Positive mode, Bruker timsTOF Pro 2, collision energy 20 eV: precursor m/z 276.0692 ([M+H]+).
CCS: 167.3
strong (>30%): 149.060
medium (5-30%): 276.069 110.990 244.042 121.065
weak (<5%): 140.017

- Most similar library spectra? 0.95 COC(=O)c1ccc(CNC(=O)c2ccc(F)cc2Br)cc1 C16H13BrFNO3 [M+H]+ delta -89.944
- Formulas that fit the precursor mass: C14H13NO3S (+1.1 ppm), C12H15F2NS2 (+1.9 ppm), C9H20Cl2NO2P (+3.8 ppm), C8H14N5O2PS (+4.9 ppm); 35 CHNOPSFCl formulas within 10 ppm
- Formula: C14H13NO3S
- Determine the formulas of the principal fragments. 244.042 C13H10NO2S+; 149.060 C9H9O2+; 121.065 C8H9O+; 110.990 C5H3OS+
- Give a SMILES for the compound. COC(=O)c1ccc(CNC(=O)c2ccsc2)cc1
